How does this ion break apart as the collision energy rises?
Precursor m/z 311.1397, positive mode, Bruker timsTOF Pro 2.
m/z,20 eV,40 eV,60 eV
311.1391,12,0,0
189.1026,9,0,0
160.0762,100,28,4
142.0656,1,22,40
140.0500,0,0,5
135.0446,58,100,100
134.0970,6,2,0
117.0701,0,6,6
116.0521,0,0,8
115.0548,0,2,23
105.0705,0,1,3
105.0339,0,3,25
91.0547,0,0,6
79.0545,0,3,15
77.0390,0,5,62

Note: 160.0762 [C10H10NO+] is the top peak at low CE, replaced by 135.0446 [C8H7O2+] once the energy is high.
{"adduct": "[M+H]+", "formula": "C18H18N2O3", "smiles": "O=C(NCc1ccc2c(c1)OCO2)N1CCc2ccccc2C1"}
